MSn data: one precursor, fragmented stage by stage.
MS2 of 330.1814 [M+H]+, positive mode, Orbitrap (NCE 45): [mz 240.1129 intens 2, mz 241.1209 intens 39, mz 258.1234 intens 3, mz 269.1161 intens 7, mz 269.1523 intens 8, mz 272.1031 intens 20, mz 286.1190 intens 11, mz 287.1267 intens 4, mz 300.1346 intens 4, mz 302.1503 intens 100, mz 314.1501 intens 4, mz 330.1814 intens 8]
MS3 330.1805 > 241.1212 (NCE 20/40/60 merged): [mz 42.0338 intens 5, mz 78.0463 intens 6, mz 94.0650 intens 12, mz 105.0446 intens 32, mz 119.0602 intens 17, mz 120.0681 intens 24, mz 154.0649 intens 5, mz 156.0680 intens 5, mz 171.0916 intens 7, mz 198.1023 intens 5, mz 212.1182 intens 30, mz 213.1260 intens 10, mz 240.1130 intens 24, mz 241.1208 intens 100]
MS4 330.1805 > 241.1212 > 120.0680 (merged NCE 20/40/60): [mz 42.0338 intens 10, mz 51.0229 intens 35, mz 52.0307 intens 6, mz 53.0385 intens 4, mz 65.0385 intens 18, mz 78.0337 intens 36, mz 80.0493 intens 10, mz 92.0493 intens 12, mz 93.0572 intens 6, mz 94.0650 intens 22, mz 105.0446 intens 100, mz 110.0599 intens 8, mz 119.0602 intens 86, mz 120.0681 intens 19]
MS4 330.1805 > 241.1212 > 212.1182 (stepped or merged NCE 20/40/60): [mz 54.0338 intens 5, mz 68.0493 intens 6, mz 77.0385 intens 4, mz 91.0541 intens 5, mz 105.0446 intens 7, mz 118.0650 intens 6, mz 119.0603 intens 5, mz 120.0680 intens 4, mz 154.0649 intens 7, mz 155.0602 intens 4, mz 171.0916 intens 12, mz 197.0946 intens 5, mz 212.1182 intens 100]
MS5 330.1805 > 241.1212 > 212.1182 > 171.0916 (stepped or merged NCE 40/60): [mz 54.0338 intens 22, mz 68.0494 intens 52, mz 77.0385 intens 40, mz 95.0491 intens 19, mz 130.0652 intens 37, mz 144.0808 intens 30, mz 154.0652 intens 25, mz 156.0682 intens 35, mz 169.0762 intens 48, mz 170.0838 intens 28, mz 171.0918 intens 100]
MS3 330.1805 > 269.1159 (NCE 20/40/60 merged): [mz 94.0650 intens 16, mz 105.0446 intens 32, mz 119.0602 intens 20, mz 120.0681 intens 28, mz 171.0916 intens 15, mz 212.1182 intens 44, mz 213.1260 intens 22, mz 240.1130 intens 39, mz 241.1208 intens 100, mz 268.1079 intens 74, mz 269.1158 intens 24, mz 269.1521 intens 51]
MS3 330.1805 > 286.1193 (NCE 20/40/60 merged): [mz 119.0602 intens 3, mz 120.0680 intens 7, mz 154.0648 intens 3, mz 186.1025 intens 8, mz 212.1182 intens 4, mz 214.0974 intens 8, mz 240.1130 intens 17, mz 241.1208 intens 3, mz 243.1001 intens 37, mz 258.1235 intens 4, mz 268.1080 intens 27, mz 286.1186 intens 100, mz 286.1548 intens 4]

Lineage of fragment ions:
C18H24N3O3+ -(C3H8)-> C15H16N3O3+
Formula: C18H23N3O3
Smiles: COc1cc(Nc2cc(C3CCC3)nc(C)n2)cc(OC)c1OC
